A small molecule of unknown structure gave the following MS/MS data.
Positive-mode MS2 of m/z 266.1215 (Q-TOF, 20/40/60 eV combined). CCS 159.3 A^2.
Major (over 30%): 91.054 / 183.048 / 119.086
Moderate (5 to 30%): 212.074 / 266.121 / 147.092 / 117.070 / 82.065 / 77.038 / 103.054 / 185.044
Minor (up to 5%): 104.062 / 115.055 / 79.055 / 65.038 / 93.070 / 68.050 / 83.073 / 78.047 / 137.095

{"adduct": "[M+H-H2O]+", "formula": "C14H21NO3S", "smiles": "c1cc(CCC)ccc1S(=O)(=O)N1CCC(O)CC1"}
